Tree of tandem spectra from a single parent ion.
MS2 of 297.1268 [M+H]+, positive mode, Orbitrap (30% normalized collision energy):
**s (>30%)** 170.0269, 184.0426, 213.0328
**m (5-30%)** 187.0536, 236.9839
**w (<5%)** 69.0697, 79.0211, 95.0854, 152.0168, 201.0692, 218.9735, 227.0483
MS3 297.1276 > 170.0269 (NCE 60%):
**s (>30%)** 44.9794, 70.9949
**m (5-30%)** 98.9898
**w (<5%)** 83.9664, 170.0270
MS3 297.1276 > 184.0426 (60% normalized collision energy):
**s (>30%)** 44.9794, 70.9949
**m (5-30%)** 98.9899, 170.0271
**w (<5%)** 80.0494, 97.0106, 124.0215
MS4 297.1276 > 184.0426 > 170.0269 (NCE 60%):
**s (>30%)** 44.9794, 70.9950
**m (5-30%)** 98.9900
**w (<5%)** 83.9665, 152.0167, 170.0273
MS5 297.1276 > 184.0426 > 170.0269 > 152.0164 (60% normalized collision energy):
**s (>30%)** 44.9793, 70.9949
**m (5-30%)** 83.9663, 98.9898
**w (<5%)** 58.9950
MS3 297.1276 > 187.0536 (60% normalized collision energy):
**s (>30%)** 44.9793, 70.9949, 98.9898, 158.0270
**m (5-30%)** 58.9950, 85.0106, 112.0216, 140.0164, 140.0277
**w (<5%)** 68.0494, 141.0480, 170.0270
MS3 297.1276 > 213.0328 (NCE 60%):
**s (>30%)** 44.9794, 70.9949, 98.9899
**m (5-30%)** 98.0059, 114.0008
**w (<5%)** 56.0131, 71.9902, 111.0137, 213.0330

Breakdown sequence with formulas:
C14H21N2O3S+ -(C7H13NO)-> C7H8NO2S+
C14H21N2O3S+ -(C6H11NO)-> C8H10NO2S+ -(CH2)-> C7H8NO2S+ -(H2O)-> C7H6NOS+
C14H21N2O3S+ -(C7H10O)-> C7H11N2O2S+
C14H21N2O3S+ -(C6H12)-> C8H9N2O3S+
FORMULA: C14H20N2O3S
SMILES: c1(CCNC(=O)C(C)C2CC2)nc(C(=O)OC)c(C)s1
